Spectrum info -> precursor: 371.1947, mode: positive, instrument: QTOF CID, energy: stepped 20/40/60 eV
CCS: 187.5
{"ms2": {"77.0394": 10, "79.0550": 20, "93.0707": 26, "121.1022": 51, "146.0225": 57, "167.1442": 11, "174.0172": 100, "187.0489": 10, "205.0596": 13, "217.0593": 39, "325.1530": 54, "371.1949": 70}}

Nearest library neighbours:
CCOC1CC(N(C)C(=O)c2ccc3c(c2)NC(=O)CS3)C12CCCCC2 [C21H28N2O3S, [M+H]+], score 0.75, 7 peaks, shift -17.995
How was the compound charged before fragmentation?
[M+H]+
Monoisotopic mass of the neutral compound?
370.1868
Q: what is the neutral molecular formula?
C19H25F3N2O2
Molecular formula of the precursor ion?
C19H26F3N2O2+
Peak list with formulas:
325.1530 C17H20F3N2O+, 217.0593 C9H8F3N2O+, 205.0596 C8H8F3N2O+, 174.0172 C7H3F3NO+, 167.1442 C11H19O+
Structure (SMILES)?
CCOC1CC(N(C)C(=O)c2ccc(C(F)(F)F)nc2)C12CCCCC2
Name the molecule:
N-{3-ethoxyspiro[3.5]nonan-1-yl}-N-methyl-6-(trifluoromethyl)pyridine-3-carboxamide
